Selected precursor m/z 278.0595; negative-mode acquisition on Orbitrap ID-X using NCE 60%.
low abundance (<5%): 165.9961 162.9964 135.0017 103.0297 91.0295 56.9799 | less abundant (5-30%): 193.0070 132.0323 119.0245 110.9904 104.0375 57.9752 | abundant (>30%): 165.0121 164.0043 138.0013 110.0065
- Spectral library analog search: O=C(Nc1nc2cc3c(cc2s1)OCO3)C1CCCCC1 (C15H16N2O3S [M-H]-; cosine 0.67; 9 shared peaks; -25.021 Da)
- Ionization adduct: [M-H]-
- Formulas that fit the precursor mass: C6H16Cl2FN5O2 (+1.0 ppm), C15H9F4N (-1.2 ppm), C9H17ClF3NOS (-1.3 ppm), C11H15ClFNO4 (-2.1 ppm), C12H13N3O3S (-3.5 ppm); 18 CHNOPSFCl formulas within 5 ppm
- Give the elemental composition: C12H13N3O3S
- For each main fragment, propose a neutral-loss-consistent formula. 165.0121 C7H5N2OS-, 164.0043 C7H4N2OS-, 138.0013 C6H4NOS-
- Candidate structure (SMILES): CC(C)NC(=O)Nc1nc2cc3c(cc2s1)OCO3
